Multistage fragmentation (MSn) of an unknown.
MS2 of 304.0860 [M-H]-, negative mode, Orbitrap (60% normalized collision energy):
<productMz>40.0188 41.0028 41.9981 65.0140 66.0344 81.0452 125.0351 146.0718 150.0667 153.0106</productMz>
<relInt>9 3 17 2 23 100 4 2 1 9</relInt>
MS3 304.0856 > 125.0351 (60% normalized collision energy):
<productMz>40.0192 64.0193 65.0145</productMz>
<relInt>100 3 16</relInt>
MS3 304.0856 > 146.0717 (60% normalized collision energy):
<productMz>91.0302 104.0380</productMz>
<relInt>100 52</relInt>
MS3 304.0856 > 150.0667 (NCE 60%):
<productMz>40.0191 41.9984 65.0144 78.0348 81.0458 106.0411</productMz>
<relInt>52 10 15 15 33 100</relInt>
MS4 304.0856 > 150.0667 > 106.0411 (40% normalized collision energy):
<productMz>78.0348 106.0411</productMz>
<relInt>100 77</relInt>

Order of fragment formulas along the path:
C15H15ClN3O2- -(C7H7ClO2)-> C8H8N3-
C15H15ClN3O2- -(C8H7ClO)-> C7H8N3O- -(C2H4O)-> C5H4N3-
Question: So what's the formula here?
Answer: C15H16ClN3O2
Question: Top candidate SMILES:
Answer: Cc1cc(C(=O)N2CCOC(c3ccc(Cl)cc3)C2)n[nH]1
